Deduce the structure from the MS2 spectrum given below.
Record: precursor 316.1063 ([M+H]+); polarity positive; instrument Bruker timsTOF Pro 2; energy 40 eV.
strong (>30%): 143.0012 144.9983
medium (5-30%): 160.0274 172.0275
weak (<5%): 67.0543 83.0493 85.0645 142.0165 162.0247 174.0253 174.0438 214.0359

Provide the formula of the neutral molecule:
C13H18ClN3O4
What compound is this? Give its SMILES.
Cn1cc(Cl)c(C(=O)N(CCC(=O)O)C2CCOCC2)n1
